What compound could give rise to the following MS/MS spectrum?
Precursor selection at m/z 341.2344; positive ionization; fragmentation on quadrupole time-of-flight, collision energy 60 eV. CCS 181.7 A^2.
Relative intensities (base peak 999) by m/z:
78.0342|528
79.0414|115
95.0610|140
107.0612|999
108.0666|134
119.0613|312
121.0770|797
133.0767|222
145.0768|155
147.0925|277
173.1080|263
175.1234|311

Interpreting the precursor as [M+H]+ gives M = 341.2344 - 1.0073, i.e. 340.2271 Da.
20 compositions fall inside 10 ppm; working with C20H28N4O (+2.4 ppm; RDBE 9).
Fragments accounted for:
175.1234 C11H15N2+, loss of C9H14N2O
173.1080 C11H13N2+, loss of C9H16N2O
147.0925 C9H11N2+, loss of C11H18N2O
145.0768 C9H9N2+, loss of C11H20N2O
133.0767 C8H9N2+, loss of C12H20N2O
121.0770 C7H9N2+, loss of C13H20N2O
119.0613 C7H7N2+, loss of C13H22N2O
107.0612 C6H7N2+, loss of C14H22N2O
78.0342 C5H4N+, loss of C15H25N3O
Portions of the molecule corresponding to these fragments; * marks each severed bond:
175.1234 *CC1CCN(c2ccccn2)CC1
173.1080 *CC1CCN(c2ccccn2)CC1
147.0925 *CCN(CC*)c1ccccn1
145.0768 *CCN(CC*)c1ccccn1
The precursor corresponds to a C20H28N4O species with structure CCN(CC1CCN(c2ccccn2)CC1)C(=O)C1(C#N)CCCC1.
